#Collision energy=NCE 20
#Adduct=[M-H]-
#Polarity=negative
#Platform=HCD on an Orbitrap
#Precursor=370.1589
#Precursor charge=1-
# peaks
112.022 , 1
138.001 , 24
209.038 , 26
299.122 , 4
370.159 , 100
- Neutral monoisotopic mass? 371.1667
- Which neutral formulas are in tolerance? C20H25N3O2S (-1.5 ppm), C11H27FN7O2PS (-1.8 ppm), C28H21N (-3.3 ppm), C17H26FN3O3S (-4.6 ppm); 35 CHNOPSFCl formulas within 5 ppm
- Anyone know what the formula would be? C20H25N3O2S
- For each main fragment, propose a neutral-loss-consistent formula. 299.122 C17H19N2OS-, 209.038 C9H9N2O2S-, 138.001 C6H4NOS-
- Write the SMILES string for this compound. CCNC(=O)c1cc(NC(=O)N2CCCC2c2cccc(C)c2)c(C)s1
